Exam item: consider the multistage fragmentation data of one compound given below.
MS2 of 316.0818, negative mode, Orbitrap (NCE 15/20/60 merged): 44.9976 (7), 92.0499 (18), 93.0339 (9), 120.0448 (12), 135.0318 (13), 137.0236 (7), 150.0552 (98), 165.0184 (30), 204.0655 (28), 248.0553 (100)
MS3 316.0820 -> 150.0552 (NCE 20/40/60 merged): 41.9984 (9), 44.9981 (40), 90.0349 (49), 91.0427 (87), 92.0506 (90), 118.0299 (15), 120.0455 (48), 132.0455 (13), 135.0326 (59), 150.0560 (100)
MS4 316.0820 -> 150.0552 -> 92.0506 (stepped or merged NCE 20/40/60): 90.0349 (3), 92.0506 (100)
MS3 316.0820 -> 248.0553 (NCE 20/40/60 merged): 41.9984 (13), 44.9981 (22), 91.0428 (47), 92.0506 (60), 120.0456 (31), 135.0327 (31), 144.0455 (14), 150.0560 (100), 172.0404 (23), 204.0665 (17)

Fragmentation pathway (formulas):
C16H14NO6- -(C8H6O4)-> C8H8NO2- -(C2H2O2)-> C6H6N-
C16H14NO6- -(C4H4O)-> C12H10NO5-
{"adduct": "[M-H]-", "formula": "C16H15NO6", "smiles": "C1(C(=O)O)C2C=CC(O2)C1C(=O)Nc1ccccc1C(=O)OC", "name": "3-{[2-(methoxycarbonyl)anilino]carbonyl}-7-oxabicyclo[2.2.1]hept-5-ene-2-carboxylic acid"}
